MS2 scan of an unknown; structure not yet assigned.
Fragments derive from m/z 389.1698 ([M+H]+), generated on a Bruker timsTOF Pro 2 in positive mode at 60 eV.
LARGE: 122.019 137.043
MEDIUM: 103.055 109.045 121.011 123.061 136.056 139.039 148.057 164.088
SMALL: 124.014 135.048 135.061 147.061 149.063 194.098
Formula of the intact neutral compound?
C21H25FN2O2S
What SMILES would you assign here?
CSc1ccc(CN(C)C(=O)CN2CCOC(c3ccc(F)cc3)C2)cc1
What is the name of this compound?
2-[2-(4-fluorophenyl)morpholin-4-yl]-N-methyl-N-{[4-(methylsulfanyl)phenyl]methyl}acetamide
